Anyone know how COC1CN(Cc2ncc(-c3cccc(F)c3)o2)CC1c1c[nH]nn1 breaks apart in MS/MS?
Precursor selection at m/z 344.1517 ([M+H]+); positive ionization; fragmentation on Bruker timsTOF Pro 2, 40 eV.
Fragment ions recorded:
- 5-30%: 176.052, 149.083, 124.076, 122.084, 121.077, 94.066
- >30%: 181.109, 121.045
CCS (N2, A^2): 184.9
